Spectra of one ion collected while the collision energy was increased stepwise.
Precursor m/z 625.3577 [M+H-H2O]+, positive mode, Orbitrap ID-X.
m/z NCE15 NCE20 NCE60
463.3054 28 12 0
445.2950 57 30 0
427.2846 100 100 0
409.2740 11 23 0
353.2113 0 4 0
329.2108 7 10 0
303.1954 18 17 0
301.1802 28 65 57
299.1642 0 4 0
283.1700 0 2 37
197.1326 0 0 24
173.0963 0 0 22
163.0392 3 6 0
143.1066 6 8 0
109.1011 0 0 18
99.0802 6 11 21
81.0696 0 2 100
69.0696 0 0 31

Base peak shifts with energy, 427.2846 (C27H39O4+) first, then 81.0696 (C6H9+) at the top of the ramp.
1. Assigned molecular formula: C33H54O12
2. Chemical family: Bile acids, alcohols and derivatives
3. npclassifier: Terpenoids; Steroids
4. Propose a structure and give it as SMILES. CC(C)(CCC(O)C(C)(O)C1CCC2(O)C3=CC(=O)C4CC(O)C(O)CC4(C)C3CCC12C)OC1OC(CO)C(O)C(O)C1O
